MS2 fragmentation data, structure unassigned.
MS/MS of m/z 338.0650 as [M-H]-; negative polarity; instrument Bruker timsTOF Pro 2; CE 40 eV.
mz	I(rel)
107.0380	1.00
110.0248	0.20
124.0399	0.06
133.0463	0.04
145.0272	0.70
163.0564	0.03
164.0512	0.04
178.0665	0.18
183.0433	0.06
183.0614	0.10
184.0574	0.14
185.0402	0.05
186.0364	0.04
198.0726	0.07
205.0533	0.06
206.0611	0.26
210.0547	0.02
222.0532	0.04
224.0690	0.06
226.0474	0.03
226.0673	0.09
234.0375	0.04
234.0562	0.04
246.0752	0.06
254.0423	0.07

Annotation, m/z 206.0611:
C14H8NO-
What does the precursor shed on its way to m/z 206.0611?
C2H3F3O3
Elemental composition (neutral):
C16H12F3NO4
Double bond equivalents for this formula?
10
Suggested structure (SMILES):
O=C(O)c1coc(C(=O)NC2CC2c2ccccc2C(F)(F)F)c1
